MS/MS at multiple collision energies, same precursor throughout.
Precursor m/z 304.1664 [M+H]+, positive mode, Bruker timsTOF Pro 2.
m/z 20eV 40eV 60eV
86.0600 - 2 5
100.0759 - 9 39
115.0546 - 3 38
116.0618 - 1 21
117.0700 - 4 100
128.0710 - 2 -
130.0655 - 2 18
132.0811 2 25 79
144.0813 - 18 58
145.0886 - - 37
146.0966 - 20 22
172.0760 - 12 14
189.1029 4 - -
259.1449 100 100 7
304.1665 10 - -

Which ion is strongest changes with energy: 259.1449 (C15H19N2O2+) at the low end, 117.0700 (C9H9+) at the high end.
Fragments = 259.1449 C15H19N2O2+, 172.0760 C11H10NO+, 146.0966 C10H12N+, 145.0886 C10H11N+, 144.0813 C10H10N+, 132.0811 C9H10N+, 130.0655 C9H8N+, 117.0700 C9H9+
Formula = C16H21N3O3
Smiles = NC(=O)C1c2ccccc2CCN1CC(=O)N1CCOCC1
